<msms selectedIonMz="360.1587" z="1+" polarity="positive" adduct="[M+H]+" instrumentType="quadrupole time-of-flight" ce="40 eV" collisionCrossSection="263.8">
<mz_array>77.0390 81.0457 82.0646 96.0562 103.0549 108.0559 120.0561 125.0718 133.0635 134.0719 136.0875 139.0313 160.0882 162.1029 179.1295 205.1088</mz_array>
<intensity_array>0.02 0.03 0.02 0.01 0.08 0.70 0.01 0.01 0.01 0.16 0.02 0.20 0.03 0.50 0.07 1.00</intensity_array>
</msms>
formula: C18H22ClN5O
smiles: CC(NC(=O)NC1CCN(c2cccnn2)CC1)c1cccc(Cl)c1
